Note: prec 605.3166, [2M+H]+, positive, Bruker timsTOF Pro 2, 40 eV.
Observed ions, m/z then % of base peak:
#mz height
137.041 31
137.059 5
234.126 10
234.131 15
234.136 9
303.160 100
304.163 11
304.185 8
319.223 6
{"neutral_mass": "302.1543", "formula": "C16H19FN4O", "rdbe": "9"}
